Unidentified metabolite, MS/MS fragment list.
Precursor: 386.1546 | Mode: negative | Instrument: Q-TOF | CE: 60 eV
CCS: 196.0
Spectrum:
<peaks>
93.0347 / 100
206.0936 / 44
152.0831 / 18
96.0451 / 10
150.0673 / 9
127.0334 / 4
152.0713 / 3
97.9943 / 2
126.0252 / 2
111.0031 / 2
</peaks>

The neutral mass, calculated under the [M-H]- assumption, is 386.1546 + 1.0073 = 387.1619 Da.
Elemental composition C20H25N3O3S (+0.6 ppm, RDBE 10), picked from 95 formulas within 10 ppm.
My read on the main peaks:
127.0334 C5H7N2S-, loss of C15H17NO3
96.0451 C5H6NO-, loss of C15H18N2O2S
93.0347 C6H5O-, loss of C14H19N3O2S
Each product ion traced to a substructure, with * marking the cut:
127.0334 *Nc1ncc(CC)s1
93.0347 *Oc1ccccc1
Answer: C20H25N3O3S, CCc1cnc(NC(=O)C2CCCN(C(=O)CCOc3ccccc3)C2)s1
